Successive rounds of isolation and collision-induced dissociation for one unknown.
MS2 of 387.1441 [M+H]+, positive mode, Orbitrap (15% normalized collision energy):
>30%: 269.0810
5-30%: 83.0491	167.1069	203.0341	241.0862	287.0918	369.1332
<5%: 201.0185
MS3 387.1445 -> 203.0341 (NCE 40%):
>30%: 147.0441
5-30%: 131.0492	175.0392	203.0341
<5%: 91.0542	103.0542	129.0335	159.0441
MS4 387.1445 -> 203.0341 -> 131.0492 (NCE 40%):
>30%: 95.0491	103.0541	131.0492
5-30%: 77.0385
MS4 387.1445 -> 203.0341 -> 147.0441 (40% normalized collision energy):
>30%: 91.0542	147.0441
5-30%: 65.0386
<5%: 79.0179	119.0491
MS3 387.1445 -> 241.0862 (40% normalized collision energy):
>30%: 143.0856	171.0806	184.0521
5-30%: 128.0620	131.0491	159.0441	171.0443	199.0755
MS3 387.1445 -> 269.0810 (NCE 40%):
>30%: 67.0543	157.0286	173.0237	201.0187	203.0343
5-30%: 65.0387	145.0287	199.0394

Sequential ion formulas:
C21H23O7+ -(C10H16O3)-> C11H7O4+ -(C2O3)-> C9H7O+
C21H23O7+ -(C10H16O3)-> C11H7O4+ -(C2O2)-> C9H7O2+
C21H23O7+ -(C6H10O4)-> C15H13O3+
C21H23O7+ -(C5H10O3)-> C16H13O4+
Q: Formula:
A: C21H22O7
Q: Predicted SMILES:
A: CC=C(C)C(=O)OC(COc1c2occc2cc2ccc(=O)oc12)C(C)(C)O
Q: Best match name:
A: Tomasin
